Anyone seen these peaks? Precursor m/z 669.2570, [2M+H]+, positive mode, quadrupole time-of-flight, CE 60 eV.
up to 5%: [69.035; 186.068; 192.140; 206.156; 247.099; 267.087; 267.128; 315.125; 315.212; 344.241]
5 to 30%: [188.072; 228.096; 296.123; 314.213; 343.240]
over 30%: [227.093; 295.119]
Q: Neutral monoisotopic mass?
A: 334.1241
Q: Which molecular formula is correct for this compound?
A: C16H16F2N4O2
Q: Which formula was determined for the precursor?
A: C32H33F4N8O4+
Q: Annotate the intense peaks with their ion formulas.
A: 295.119 C16H15N4O2+, 227.093 C12H11N4O+
Q: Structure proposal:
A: c1c(NC(=O)C2CC2)cccc1C(=O)Nc1c(C(F)F)n[nH]c1C
